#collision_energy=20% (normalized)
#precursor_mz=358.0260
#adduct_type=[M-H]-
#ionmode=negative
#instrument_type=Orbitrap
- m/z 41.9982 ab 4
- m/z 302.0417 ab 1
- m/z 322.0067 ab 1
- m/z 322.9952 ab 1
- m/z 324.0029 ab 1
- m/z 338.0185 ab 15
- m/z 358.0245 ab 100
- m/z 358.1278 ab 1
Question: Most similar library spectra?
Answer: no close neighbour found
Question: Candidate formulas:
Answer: C11H10FN5O6S (-0.9 ppm), C16H10ClF4NO2 (-1.0 ppm), C13H17Cl2F2NO2S (+2.1 ppm), C9H10ClF4N7S (-2.9 ppm), C12H11FN3O7P (+3.9 ppm); 72 CHNOPSFCl formulas within 5 ppm
Question: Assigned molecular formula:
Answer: C16H10ClF4NO2
Question: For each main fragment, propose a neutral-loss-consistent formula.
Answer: 338.0185 C16H8ClF3NO2-; 41.9982 CNO-
Question: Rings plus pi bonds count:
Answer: 10
Question: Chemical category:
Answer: Indoles and derivatives / Indolines
Question: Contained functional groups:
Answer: lactam, methoxy, benzene ring, trifluoromethyl, aryl chloride
Question: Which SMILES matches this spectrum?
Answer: COc1ccc(Cl)cc1C1(F)C(=O)Nc2cc(C(F)(F)F)ccc21
Question: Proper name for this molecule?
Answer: Flindokalner
